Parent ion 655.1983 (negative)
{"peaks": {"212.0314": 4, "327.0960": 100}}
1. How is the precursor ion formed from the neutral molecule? [2M-H]-
2. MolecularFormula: C15H15F3N2O3
3. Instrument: Bruker timsTOF Pro 2
4. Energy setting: 20/40/60 eV combined
5. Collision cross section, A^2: 230.7
